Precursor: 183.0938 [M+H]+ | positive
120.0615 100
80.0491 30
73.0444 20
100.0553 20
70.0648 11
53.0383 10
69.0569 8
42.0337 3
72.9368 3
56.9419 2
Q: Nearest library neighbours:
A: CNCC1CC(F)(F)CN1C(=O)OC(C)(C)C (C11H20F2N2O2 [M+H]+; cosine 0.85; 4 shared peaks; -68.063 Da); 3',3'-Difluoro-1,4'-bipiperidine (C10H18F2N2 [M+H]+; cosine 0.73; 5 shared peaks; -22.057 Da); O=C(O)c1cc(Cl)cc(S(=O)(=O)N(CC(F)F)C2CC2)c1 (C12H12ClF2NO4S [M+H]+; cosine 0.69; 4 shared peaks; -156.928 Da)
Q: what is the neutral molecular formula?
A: C6H12F2N2O2
Q: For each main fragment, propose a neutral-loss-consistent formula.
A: 120.0615 C5H8F2N+, 100.0553 C5H7FN+, 70.0648 C4H8N+, 69.0569 C4H7N+, 42.0337 C2H4N+
Q: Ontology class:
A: Amino acids, peptides, and analogues
Q: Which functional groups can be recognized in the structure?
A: carboxylic acid; primary amine
Q: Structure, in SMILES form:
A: NCCCC(N)(C(=O)O)C(F)F
Q: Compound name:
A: Eflornithine
Q: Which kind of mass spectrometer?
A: Orbitrap ID-X
Q: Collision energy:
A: 60% (normalized)
